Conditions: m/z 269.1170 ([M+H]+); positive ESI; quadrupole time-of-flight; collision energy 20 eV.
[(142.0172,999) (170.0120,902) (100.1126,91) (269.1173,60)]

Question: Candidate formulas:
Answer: C12H17ClN4O (+2.4 ppm), C12H19F3OS (-4.3 ppm), C14H17FO4 (-5.1 ppm), C11H21ClO5 (+7.4 ppm); 25 CHNOPSFCl formulas within 10 ppm
Question: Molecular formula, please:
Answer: C12H17ClN4O
Question: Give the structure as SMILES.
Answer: O=C(CNc1ncc(Cl)cn1)NC1CCCCC1
